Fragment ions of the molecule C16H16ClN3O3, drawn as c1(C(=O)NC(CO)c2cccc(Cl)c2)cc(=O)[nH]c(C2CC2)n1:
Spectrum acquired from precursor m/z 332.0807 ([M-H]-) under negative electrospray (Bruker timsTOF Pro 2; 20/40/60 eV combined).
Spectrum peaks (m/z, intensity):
strong (>30%): 135.057 302.071 314.071 332.081
medium (5-30%): 66.035
weak (<5%): 133.041 177.067
